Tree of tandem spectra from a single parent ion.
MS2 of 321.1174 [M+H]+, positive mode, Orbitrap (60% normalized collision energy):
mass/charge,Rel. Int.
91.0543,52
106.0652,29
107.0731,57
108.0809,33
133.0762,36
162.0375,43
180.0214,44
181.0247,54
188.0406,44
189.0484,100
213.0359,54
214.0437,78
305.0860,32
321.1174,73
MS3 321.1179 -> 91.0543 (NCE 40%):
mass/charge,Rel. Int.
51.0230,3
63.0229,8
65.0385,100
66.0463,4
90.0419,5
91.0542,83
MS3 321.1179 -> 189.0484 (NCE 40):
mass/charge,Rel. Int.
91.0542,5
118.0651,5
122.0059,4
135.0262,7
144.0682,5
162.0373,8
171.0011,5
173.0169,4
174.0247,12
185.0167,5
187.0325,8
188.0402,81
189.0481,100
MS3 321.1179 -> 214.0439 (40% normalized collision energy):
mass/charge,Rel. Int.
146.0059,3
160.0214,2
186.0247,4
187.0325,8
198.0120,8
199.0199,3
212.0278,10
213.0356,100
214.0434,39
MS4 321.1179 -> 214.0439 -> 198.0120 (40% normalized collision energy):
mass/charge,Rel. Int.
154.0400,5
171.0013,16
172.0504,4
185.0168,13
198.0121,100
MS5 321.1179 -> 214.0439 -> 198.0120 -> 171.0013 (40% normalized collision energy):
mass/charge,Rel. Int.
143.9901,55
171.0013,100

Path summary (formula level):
C18H17N4S+ -(C11H10N4S)-> C7H7+
C18H17N4S+ -(C7H9N)-> C11H8N3S+ -(CH4)-> C10H4N3S+ -(CHN)-> C9H3N2S+
formula	C18H16N4S
smiles	Cc1cccc(Nc2ncnc3c2sc2c(C)cc(C)nc23)c1
